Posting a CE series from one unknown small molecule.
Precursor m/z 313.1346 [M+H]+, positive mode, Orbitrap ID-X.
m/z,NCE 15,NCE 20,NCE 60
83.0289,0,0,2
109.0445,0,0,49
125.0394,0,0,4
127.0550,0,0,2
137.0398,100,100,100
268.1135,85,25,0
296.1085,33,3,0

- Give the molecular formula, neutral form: C18H17FN2O2
- Give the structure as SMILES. c1(C)cc(F)ccc1C(=O)N1Cc2ccccc2CC1C(N)=O
